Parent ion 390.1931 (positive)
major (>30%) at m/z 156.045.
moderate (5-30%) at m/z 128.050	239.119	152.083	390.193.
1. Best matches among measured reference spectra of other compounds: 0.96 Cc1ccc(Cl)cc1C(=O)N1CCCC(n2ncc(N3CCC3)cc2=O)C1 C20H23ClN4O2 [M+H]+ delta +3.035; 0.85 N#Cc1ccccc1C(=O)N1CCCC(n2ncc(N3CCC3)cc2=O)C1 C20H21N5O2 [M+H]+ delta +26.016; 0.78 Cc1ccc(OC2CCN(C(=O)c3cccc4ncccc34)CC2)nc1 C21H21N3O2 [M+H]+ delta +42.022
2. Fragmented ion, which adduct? [M+H]+
3. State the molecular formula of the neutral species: C22H23N5O2
4. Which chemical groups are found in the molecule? amide, benzene ring, pyridine, piperidine
5. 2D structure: C1C(n2ncc(N3CCC3)cc2=O)CCCN1C(=O)c1cncc2ccccc12
6. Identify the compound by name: 5-(azetidin-1-yl)-2-[1-(isoquinoline-4-carbonyl)piperidin-3-yl]-2,3-dihydropyridazin-3-one
7. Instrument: Bruker timsTOF Pro 2
8. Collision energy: 40 eV
9. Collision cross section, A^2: 196.2
